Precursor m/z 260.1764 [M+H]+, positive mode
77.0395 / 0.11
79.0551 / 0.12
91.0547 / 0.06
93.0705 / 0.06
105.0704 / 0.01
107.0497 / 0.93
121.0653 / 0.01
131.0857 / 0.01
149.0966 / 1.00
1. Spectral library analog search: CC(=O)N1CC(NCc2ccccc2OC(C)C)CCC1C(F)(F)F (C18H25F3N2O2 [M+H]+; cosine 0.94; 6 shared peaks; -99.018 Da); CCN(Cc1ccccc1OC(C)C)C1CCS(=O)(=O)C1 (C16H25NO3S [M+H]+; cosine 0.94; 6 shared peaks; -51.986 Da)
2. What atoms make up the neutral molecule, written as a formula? C15H21N3O
3. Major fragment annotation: 149.0966 C10H13O+, 107.0497 C7H7O+, 93.0705 C7H9+, 91.0547 C7H7+, 79.0551 C6H7+, 77.0395 C6H5+
4. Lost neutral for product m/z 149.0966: C5H9N3
5. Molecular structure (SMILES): CCCOc1cccc(CNCCn2ccnc2)c1
6. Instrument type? Bruker timsTOF Pro 2
7. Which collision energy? 40 eV
8. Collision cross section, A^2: 159.2
